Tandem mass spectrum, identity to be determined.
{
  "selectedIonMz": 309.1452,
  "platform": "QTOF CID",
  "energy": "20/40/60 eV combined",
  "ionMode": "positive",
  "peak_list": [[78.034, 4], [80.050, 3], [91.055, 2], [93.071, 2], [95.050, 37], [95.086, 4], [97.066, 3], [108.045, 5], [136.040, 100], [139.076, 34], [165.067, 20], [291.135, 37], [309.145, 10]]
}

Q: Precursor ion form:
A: [M+H]+
Q: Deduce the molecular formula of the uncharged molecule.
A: C15H20N2O5
Q: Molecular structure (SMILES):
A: O=C(NCC(C(=O)O)C1CCOCC1)c1cccn(C)c1=O
